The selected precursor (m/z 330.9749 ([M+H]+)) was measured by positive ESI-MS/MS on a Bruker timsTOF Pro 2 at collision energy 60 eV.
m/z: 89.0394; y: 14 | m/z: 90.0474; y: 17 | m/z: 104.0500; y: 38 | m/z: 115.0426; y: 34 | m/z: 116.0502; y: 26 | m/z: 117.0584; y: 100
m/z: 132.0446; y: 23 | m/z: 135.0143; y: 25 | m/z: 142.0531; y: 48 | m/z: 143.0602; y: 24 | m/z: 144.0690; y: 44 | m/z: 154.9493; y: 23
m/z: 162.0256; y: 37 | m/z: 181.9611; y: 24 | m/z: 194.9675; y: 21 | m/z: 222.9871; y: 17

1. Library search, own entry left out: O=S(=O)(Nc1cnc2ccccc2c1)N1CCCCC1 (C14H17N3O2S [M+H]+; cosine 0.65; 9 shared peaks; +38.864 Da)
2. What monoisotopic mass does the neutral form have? 329.9674
3. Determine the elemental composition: C11H11BrN2O3S
4. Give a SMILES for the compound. O=S(=O)(CCO)c1nccn1-c1ccc(Br)cc1
